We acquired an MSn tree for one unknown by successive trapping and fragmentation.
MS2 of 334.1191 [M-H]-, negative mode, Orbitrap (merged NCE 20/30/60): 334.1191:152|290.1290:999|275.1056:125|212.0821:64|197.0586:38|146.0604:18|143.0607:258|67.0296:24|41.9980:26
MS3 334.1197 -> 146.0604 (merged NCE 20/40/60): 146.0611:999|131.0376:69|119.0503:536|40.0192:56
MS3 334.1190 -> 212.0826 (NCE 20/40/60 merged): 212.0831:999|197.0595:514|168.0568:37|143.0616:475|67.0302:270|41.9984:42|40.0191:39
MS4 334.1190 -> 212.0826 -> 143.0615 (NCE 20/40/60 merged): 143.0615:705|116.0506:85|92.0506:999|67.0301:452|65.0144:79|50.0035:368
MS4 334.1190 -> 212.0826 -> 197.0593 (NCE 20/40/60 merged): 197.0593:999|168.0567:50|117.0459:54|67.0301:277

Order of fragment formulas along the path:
C19H16N3O3- -(C10H8N2O2)-> C9H8NO-
C19H16N3O3- -(C7H6O2)-> C12H10N3O- -(C3H3NO)-> C9H7N2-
C19H16N3O3- -(C7H6O2)-> C12H10N3O- -(CH3)-> C11H7N3O-
Question: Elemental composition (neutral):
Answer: C19H17N3O3
Question: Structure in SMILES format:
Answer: CC(NC(=O)c1ccccc1C(=O)O)c1ccc(-n2ccnc2)cc1
